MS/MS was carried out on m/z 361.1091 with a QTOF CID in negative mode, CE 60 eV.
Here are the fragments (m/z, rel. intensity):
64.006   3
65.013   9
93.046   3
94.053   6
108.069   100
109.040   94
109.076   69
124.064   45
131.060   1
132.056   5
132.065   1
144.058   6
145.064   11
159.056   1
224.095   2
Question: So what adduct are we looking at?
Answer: [M-H]-
Question: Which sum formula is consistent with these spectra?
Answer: C15H18N6O3S
Question: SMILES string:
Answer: Cc1c(NS(=O)(=O)c2c[nH]c(C(C)C)n2)cccc1-n1cn[nH]c1=O
Question: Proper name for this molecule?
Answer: N-[2-methyl-3-(5-oxo-4,5-dihydro-1H-1,2,4-triazol-4-yl)phenyl]-2-(propan-2-yl)-1H-imidazole-4-sulfonamide
